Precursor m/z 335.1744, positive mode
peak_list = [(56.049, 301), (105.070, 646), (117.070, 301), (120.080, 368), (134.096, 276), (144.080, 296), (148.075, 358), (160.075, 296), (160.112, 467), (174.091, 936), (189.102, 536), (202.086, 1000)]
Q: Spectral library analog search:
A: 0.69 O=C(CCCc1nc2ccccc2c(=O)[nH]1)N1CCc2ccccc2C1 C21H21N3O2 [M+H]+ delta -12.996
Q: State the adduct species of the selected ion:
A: [M+H]+
Q: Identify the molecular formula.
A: C21H22N2O2
Q: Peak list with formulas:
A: 202.086 C12H12NO2+; 189.102 C11H13N2O+; 174.091 C11H12NO+; 160.112 C11H14N+; 148.075 C9H10NO+; 120.080 C8H10N+; 105.070 C8H9+; 56.049 C3H6N+
Q: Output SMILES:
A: Cc1ccc(N2C(=O)CC(N3CCc4ccccc4C3)C2=O)cc1C
Q: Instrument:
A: Orbitrap ID-X
Q: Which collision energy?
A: NCE 60%
